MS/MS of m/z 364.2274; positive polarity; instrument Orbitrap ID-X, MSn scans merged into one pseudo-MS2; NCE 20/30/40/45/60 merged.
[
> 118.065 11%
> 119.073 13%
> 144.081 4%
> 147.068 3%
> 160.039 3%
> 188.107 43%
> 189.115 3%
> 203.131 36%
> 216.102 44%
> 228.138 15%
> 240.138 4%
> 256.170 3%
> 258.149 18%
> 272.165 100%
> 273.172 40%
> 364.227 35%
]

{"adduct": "[M+H]+", "neutral_mass": "363.2198", "candidate_formulas": "C24H29NO2 (+0.8 ppm), C17H29N7S (-1.1 ppm), C21H30FNO3 (-2.3 ppm), C19H30ClN5 (+3.2 ppm), C14H30FN7OS (-4.2 ppm); 14 CHNOPSFCl formulas within 5 ppm", "formula": "C24H29NO2", "fragments": "273.172 C17H23NO2+; 272.165 C17H22NO2+; 258.149 C16H20NO2+; 228.138 C15H18NO+; 216.102 C13H14NO2+; 203.131 C13H17NO+; 188.107 C12H14NO+; 119.073 C8H9N+", "smiles": "CC1(C)CC(=O)C2=C(C1)NC1=C(C(=O)CC(C)(C)C1)C2Cc1ccccc1"}
